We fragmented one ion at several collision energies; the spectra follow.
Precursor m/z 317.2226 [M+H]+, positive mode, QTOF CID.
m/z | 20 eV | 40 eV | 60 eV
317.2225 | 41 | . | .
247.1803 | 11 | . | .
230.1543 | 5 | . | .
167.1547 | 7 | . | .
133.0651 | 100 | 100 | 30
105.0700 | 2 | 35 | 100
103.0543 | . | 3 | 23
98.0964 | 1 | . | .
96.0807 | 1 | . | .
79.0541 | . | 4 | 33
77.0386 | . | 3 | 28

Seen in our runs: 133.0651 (C9H9O+) tops the low-energy scan, 105.0700 (C8H9+) tops the high-energy scan.
1. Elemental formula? C19H28N2O2
2. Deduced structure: Cc1ccc(C(=O)N2CCCC(CNC(=O)C(C)C)C2)c(C)c1
3. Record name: N-{[1-(2,4-dimethylbenzoyl)piperidin-3-yl]methyl}-2-methylpropanamide
